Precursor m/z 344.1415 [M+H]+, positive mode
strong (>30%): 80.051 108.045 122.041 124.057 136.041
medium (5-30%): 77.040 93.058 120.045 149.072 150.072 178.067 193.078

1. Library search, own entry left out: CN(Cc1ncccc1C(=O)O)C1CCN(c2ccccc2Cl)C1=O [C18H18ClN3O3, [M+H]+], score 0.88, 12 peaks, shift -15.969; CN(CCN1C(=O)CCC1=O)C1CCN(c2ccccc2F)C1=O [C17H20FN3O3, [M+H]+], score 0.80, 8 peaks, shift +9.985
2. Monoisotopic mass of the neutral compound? 343.1332
3. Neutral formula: C18H18FN3O3
4. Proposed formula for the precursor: C18H19FN3O3+
5. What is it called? 2-({[1-(2-fluorophenyl)-2-oxopyrrolidin-3-yl](methyl)amino}methyl)pyridine-3-carboxylic acid
6. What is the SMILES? C(c1ncccc1C(=O)O)N(C)C1CCN(c2ccccc2F)C1=O
7. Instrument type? Bruker timsTOF Pro 2
8. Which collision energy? 60 eV
9. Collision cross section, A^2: 178.5
